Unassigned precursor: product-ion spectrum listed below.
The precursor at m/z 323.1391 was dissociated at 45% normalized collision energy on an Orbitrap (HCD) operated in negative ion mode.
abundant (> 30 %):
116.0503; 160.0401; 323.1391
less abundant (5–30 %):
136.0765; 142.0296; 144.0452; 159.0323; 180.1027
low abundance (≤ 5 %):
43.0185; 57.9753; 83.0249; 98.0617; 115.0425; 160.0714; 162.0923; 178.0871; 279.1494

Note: [M-H]- assumed; M = 323.1391 + 1.0073 = 324.1464 Da.
Only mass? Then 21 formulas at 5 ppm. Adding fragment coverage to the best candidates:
C13H21N6O2P 0.0 ppm, 99%
C14H21ClN6O -0.5 ppm, 58%
C12H17FN8O2 +1.6 ppm, 99%
C19H20N2O3 -3.1 ppm, 99%
C17H19F3N2O +4.4 ppm, 58%
Tied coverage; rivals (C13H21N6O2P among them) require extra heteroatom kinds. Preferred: C19H20N2O3, -3.1 ppm, RDBE 11.
Identify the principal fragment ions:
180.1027 C10H14NO2-, loss of C9H5NO
160.0401 C9H6NO2-, loss of C10H13NO
144.0452 C9H6NO-, loss of C10H13NO2
136.0765 C8H10NO-, loss of C11H9NO2
116.0503 C8H6N-, loss of C11H13NO3
Answer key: dolasetron (C19H20N2O3); SMILES O=C(OC1CC2CC3CC(C1)N2CC3=O)c1c[nH]c2ccccc12
